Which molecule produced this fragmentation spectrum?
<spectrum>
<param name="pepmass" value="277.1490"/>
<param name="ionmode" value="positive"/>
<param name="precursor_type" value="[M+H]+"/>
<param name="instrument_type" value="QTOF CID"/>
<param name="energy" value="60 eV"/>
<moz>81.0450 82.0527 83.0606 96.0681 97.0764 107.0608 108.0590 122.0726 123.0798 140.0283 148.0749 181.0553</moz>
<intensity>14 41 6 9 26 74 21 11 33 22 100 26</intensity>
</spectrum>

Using [M+H]+, the arithmetic 277.1490 - 1.0073 gives 276.1417 Da for M.
Considering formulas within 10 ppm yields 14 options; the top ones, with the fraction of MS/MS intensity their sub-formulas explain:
C11H21FN4OS -1.0 ppm, 67%
C14H20N4S +3.1 ppm, 97%
C12H22FN2O2P +5.2 ppm, 65%
The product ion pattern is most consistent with C14H20N4S (mass error +3.1 ppm, RDBE 7).
The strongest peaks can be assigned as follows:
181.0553 C7H9N4S+, loss of C7H12
148.0749 C7H8N4+, loss of C7H13S
Conclusion: 3-[(2,2-dimethylcyclopentyl)sulfanyl]-5,7-dimethyl-[1,2,4]triazolo[4,3-c]pyrimidine, C14H20N4S, Cc1cc2nnc(SC3CCCC3(C)C)n2c(C)n1.
